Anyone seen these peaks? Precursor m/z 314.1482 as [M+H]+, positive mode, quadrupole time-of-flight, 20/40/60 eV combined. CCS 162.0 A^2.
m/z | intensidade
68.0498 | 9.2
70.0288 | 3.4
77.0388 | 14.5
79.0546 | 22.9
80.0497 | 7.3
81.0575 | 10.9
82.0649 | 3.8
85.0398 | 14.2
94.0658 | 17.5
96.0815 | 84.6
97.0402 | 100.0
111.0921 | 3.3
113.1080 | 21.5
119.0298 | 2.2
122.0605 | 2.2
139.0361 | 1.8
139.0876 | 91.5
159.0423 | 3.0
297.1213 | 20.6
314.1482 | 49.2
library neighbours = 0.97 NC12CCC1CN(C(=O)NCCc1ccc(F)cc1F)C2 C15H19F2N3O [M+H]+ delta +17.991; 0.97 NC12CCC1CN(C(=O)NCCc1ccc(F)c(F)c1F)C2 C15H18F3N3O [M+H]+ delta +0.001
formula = C15H18F3N3O
fragments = 139.0876 C7H11N2O+, 113.1080 C6H13N2+, 97.0402 C4H5N2O+, 96.0815 C6H10N+, 79.0546 C6H7+
diagnostic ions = 77.0388 = phenyl
smiles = c1(F)c(F)cc(CCNC(=O)N2CC3CCC3(N)C2)cc1F
